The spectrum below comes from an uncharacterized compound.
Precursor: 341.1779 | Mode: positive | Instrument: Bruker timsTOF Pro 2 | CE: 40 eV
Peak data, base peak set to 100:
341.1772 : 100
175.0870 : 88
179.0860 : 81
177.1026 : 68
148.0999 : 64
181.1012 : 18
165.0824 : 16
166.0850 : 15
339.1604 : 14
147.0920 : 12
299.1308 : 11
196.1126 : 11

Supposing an [M+H]+ ion, M works out to 341.1779 - 1.0073 = 340.1706 Da.
Even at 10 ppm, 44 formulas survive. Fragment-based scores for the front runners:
C11H23ClF2N8 +1.2 ppm, 89%
C19H21FN4O +2.0 ppm, 100%
C9H19F3N10O +3.2 ppm, 93%
In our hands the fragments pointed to C19H21FN4O: +2.0 ppm, RDBE 11.
Breaking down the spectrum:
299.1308 C16H16FN4O+, loss of C3H6
177.1026 C10H13N2O+, loss of C9H9FN2
175.0870 C10H11N2O+, loss of C9H11FN2
165.0824 C9H10FN2+, loss of C10H12N2O
148.0999 C9H12N2+, loss of C10H10FN2O
147.0920 C9H11N2+, loss of C10H11FN2O
Portions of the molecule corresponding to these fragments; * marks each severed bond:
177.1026 *C(=O)c1ccc(N2CCCC2)nc1
175.0870 *C(=O)c1ccc(N2CCCC2)nc1
165.0824 *N1CCN(C)c2ccc(F)cc21
148.0999 *c1ccc(N2CCCC2)nc1
Note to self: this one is CN1CCN(C(=O)c2ccc(N3CCCC3)nc2)c2cc(F)ccc21, C19H21FN4O.
